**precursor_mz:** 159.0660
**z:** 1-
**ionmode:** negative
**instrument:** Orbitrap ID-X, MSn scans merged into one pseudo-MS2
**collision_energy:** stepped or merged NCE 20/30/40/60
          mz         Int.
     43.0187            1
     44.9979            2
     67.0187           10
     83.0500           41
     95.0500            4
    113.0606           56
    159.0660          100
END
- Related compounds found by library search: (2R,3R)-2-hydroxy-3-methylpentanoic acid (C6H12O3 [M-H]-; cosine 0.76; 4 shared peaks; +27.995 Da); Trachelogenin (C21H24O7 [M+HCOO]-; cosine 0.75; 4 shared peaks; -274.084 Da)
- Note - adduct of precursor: [M-H]-
- Formulas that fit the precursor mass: C7H12O4 (-1.8 ppm)
- what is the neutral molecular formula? C7H12O4
- Which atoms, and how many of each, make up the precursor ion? C7H11O4-
- Annotate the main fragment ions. 113.0606 C6H9O2-, 95.0500 C6H7O-, 83.0500 C5H7O-, 67.0187 C4H3O-
- Write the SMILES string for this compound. O=C(O)C(O)C1CCOCC1
